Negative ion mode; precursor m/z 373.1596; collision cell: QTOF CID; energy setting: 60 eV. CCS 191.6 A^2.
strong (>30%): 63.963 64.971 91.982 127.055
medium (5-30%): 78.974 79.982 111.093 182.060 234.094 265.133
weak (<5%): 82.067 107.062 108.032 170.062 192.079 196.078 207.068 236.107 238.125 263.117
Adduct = [M-H]-
Neutral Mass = 374.1664
Precursor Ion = C20H25N2O3S-
Fragments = 265.133 C17H17N2O-; 182.060 C12H8NO-; 111.093 C6H11N2-; 91.982 CH2NO2S-; 79.982 H2NO2S-; 78.974 HNO2S-; 64.971 HO2S-; 63.963 O2S-
Formula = C20H26N2O3S
Rdbe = 9
Smiles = CC(C)S(=O)(=O)NCC1CCCN(C(=O)c2cccc3ccccc23)C1
